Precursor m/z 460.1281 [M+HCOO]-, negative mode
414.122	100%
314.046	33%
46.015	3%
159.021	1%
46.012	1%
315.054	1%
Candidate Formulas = C21H22ClN3O4 (0.0 ppm), C12H24F3NO11 (-0.6 ppm), C17H26ClF3NO3P (+1.9 ppm), C16H22ClF4N3O3 (+3.2 ppm); 85 CHNOPSFCl formulas within 5 ppm
Formula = C21H22ClN3O4
Smiles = CC(Oc1ccccc1Cl)C(=O)Nc1ccc2onc(CN3CCOCC3)c2c1
Instrument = Orbitrap ID-X
Collision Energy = NCE 15%
